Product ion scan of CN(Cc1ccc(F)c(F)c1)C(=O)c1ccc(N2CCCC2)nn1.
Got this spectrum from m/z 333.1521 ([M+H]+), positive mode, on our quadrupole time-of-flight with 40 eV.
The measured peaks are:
• 127.0360 — 100 "C7H5F2+"
• 176.0826 — 32 "C9H10N3O+"
• 148.0762 — 25 "C9H10NO+"
• 120.0812 — 24 "C8H10N+"
• 333.1527 — 15 "C17H19F2N4O+"
• 150.1031 — 8 "C8H12N3+"
• 131.0606 — 7 "C8H7N2+"
• 121.0800 — 5
• 81.0445 — 4 "C4H5N2+"
CCS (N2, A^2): 180.9
